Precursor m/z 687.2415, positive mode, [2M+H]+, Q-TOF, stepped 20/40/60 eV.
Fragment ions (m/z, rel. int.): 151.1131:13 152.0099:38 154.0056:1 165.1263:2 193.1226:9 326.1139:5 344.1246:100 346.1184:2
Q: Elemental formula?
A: C15H19F2N3O2S
Q: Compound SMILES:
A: O=C(CC12CC3CC(CC(O)(C3)C1)C2)Nc1nnc(C(F)F)s1
